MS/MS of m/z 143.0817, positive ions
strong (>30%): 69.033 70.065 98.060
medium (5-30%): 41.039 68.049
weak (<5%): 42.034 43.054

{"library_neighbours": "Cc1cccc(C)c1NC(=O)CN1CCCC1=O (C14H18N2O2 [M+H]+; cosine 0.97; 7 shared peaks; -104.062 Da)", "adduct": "[M+H]+", "formula": "C6H10N2O2", "diagnostic_ions": "70.065 = pyrrolinium (proline/pyrrolidine immonium)", "name": "piracetam", "smiles": "NC(=O)CN1CCCC1=O", "instrument": "Orbitrap ID-X", "collision_energy": "NCE 60%"}
